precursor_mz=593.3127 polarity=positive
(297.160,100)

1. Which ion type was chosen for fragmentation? [2M+H]+
2. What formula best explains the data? C18H20N2O2
3. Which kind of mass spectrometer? Bruker timsTOF Pro 2
4. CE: 20 eV
5. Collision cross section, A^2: 230.7
